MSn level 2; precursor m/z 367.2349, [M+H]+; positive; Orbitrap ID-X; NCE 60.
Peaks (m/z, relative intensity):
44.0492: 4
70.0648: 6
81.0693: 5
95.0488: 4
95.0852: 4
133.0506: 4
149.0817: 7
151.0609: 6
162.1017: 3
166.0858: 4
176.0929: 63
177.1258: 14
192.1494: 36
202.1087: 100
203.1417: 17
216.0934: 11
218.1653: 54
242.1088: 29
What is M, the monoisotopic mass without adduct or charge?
366.2280
The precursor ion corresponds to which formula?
C19H27N8+
Assign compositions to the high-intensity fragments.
218.1653 C13H20N3+, 202.1087 C10H12N5+, 176.0929 C8H10N5+
m/z 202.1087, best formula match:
C10H12N5+
Which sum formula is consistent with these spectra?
C19H26N8
What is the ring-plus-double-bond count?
11
Functional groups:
aniline nitrogen, piperazine, imidazole, pyrimidine
SMILES:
Cn1cnc2ncnc(N3CCN(c4cc(C(C)(C)C)nc(C)n4)CC3)c21
